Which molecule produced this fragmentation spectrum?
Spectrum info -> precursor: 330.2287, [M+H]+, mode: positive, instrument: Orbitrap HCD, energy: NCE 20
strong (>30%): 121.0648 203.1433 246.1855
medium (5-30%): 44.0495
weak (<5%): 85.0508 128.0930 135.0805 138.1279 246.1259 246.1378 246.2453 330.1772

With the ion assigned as [M+H]+, the free molecule has mass 330.2287 - 1.0073 = 329.2214.
5 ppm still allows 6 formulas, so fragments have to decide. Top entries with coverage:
C18H27N5O -0.4 ppm, 99%
C18H35NS2 +1.0 ppm, 10%
C10H29ClFN9 -1.3 ppm, 36%
C17H31NO5 +3.6 ppm, 10%
C15H28FN5O2 -3.9 ppm, 83%
Most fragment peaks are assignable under C18H27N5O, so it is kept (-0.4 ppm, RDBE 8).
Product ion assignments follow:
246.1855 C16H24NO+, loss of C2H4N4
203.1433 C14H19O+, loss of C4H9N5
128.0930 C4H10N5+, loss of C14H18O
121.0648 C8H9O+, loss of C10H19N5
44.0495 C2H6N+, loss of C16H22N4O
Explained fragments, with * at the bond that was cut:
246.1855 *C(C)NCC1(c2ccc(OC)cc2)CCCCC1
203.1433 *CC1(c2ccc(OC)cc2)CCCCC1
128.0930 *NC(C)c1nnnn1C
Formula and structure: C18H27N5O; COc1ccc(C2(CNC(C)c3nnnn3C)CCCCC2)cc1
